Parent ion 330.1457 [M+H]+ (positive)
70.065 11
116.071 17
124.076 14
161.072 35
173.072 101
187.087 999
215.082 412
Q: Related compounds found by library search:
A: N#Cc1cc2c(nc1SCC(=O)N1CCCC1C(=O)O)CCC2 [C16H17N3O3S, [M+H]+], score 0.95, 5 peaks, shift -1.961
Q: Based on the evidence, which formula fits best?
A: C17H19N3O4
Q: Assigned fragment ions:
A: 215.082 C12H11N2O2+, 187.087 C11H11N2O+, 173.072 C10H9N2O+, 161.072 C9H9N2O+
Q: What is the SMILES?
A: O=C(O)C1CCCN1C(=O)CCCc1nc2ccccc2c(=O)[nH]1
Q: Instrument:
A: Bruker timsTOF Pro 2
Q: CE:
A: 40 eV
